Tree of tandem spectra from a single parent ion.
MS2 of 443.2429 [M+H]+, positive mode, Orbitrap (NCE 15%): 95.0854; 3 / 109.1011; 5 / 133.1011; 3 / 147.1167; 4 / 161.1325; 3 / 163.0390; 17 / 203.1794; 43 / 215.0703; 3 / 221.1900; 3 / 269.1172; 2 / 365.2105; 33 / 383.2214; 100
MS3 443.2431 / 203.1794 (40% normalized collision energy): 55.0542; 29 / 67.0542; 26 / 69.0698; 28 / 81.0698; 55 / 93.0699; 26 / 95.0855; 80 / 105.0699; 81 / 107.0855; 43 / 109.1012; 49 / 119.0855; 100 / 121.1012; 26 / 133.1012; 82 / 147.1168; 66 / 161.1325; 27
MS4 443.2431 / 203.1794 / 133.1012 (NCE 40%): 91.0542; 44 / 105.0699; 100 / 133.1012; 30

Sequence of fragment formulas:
C26H35O6+, minus C11H12O6 gives C15H23+, minus C5H10 gives C10H13+
What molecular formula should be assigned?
C26H34O6
What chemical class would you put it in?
Phenylpropanoids and polyketides / Coumarins and derivatives
Structure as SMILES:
CC(=O)OC1CCC2(C)C(COc3ccc4ccc(=O)oc4c3)C(C)(O)CCC2C1(C)C
So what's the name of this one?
3-O-Acetylepisamarcandin
